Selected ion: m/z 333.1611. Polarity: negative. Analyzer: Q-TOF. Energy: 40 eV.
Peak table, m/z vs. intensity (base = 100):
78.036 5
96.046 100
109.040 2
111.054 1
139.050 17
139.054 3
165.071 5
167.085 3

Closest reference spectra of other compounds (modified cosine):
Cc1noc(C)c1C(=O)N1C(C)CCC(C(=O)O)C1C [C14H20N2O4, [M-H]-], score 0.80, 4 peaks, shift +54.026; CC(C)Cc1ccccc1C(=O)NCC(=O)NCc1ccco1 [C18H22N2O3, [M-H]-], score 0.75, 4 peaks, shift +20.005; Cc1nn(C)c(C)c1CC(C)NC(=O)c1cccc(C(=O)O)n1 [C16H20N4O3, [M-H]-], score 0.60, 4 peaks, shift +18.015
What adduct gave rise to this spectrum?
[M-H]-
Formula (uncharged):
C21H22N2O2
Assign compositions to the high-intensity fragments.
167.085 C13H11-, 165.071 C13H9-, 139.050 C6H7N2O2-, 96.046 C5H6NO-, 78.036 C5H4N-
Annotated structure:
Cc1noc(C)c1C(=O)NCCC(c1ccccc1)c1ccccc1
